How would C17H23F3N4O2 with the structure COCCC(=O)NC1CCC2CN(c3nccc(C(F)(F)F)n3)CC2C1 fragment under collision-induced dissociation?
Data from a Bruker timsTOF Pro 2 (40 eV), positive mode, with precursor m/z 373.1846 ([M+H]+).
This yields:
270.122 100
176.044 81
190.059 14
95.086 14
287.148 9
87.044 7
164.043 7
107.086 7
202.059 5
79.054 5
104.071 3
CCS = 185.5
